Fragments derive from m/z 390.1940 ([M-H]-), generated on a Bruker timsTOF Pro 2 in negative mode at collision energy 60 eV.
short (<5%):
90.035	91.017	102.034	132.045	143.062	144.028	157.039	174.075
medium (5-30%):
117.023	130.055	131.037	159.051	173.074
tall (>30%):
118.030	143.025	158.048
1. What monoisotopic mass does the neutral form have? 391.2008
2. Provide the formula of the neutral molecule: C22H25N5O2
3. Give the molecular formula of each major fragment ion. 173.074 C10H9N2O-, 157.039 C9H5N2O-, 130.055 C8H6N2-
4. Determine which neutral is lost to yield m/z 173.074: C12H15N3O
5. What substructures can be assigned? amide; methoxy; tertiary amine; benzene ring; pyridine; piperidine; pyrazole
6. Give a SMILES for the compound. COc1cccc(-c2cc(C(=O)NC3CCN(Cc4ccncc4)CC3)[nH]n2)c1
